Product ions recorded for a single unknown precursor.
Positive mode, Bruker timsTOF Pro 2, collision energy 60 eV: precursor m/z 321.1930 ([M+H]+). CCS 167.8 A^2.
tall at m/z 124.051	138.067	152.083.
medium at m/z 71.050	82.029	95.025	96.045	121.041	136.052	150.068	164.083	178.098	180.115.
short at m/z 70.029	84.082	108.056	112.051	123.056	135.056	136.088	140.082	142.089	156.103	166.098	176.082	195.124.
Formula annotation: C16H24N4O3
Which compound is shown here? 1-(4-ethoxypyrimidin-2-yl)-4-[(2S)-oxolane-2-carbonyl]-1,4-diazepane
Structure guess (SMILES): CCOc1ccnc(N2CCCN(C(=O)C3CCCO3)CC2)n1
